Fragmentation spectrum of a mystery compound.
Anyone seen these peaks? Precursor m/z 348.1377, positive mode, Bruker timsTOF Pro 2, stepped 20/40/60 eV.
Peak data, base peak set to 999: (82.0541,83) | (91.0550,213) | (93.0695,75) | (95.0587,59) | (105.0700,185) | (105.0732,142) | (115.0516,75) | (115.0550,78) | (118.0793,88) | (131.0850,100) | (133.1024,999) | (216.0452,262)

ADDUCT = [M+H]+
FORMULA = C17H21N3O3S
SMILES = Cc1ccc(C(C)NC(=O)Nc2cc(S(C)(=O)=O)ccn2)cc1C
NAME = 1-[1-(3,4-dimethylphenyl)ethyl]-3-(4-methanesulfonylpyridin-2-yl)urea
